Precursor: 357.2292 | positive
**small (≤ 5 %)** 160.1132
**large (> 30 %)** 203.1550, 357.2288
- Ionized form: [M+H]+
- Computed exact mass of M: 356.2212
- Possible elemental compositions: C14H34Cl2N6 (-0.8 ppm), C17H29FN4O3 (-1.3 ppm), C20H28N4O2 (+2.0 ppm), C14H30F2N4O4 (-4.5 ppm), C13H25FN10O (+6.3 ppm); 35 CHNOPSFCl formulas within 10 ppm
- Anyone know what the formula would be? C20H28N4O2
- SMILES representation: Cc1ccc(C)c(N2CCN(Cc3nnc(C4CCCOC4)o3)CC2)c1
- Molecule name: 1-(2,5-dimethylphenyl)-4-{[5-(oxan-3-yl)-1,3,4-oxadiazol-2-yl]methyl}piperazine
- Instrument: Bruker timsTOF Pro 2
- Which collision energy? 20 eV
- Collision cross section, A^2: 190.2
